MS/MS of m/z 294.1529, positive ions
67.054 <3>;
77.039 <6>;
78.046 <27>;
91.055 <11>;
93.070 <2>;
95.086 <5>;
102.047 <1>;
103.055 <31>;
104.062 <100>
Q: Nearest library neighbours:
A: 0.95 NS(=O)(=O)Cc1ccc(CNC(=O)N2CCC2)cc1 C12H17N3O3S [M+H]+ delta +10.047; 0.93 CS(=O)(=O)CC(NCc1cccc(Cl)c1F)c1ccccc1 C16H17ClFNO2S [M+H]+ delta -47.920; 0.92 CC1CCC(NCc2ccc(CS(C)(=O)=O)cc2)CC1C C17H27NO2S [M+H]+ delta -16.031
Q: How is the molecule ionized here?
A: [M+H]+
Q: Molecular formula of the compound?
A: C16H23NO2S
Q: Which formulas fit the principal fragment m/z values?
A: 104.062 C8H8+; 103.055 C8H7+; 78.046 C6H6+
Q: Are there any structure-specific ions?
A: 91.055 = benzyl/tropylium; 77.039 = phenyl
Q: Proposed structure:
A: CS(=O)(=O)Cc1ccc(CNC2CC3CCC2C3)cc1
Q: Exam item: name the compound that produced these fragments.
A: N-{[4-(methanesulfonylmethyl)phenyl]methyl}bicyclo[2.2.1]heptan-2-amine
Q: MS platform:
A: Bruker timsTOF Pro 2
Q: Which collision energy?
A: 60 eV
Q: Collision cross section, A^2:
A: 174.5
